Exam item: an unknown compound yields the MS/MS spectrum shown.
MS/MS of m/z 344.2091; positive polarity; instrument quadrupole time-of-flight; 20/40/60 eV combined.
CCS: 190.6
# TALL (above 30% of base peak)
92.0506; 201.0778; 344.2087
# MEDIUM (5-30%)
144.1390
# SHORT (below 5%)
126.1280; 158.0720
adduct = [M+H]+
formula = C18H25N5O2
smiles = CC(CO)C1CCN(C(=O)Nc2cnn(Cc3ccccn3)c2)CC1
name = 4-(1-hydroxypropan-2-yl)-N-{1-[(pyridin-2-yl)methyl]-1H-pyrazol-4-yl}piperidine-1-carboxamide
